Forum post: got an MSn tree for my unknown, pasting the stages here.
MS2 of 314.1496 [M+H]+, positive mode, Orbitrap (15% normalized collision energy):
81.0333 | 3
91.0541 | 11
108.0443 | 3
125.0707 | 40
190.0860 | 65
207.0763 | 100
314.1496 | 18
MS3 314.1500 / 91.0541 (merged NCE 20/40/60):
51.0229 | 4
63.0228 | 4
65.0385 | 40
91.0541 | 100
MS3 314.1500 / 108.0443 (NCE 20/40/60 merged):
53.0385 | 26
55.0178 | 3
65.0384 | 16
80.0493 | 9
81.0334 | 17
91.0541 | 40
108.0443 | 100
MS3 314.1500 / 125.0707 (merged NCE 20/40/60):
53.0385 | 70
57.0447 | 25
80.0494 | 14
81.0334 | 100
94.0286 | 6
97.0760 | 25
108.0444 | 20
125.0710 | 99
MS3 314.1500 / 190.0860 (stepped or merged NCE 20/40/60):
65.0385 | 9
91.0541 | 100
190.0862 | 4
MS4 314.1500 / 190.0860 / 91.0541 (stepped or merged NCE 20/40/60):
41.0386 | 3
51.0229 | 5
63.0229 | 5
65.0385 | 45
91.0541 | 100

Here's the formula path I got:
C17H20N3O3+, minus C10H13N3O3 gives C7H7+
C17H20N3O3+, minus C11H14N2O2 gives C6H6NO+
C17H20N3O3+, minus C11H11NO2 gives C6H9N2O+
C17H20N3O3+, minus C6H8N2O gives C11H12NO2+, minus C4H5NO2 gives C7H7+
Which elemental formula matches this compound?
C17H19N3O3
Predicted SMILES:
CC(=NNC(=O)CCC(=O)NCc1ccccc1)c1ccco1
